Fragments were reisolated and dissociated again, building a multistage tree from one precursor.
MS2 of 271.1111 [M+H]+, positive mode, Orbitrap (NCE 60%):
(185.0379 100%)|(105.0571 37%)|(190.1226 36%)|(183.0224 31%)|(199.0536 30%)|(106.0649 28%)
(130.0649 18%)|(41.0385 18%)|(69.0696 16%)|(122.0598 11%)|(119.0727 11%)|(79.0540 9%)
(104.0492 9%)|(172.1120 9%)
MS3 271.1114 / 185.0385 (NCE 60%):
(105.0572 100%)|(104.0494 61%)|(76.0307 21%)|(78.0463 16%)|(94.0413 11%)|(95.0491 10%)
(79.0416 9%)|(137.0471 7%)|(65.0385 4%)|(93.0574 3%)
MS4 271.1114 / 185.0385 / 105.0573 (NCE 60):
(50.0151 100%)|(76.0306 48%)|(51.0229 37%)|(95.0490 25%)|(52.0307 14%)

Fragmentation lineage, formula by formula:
C12H19N2O3S+, minus C5H10O gives C7H9N2O2S+, minus H2NO2S gives C7H7N+
FORMULA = C12H18N2O3S
SMILES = NS(=O)(=O)c1ccc(N2CCC(CO)CC2)cc1
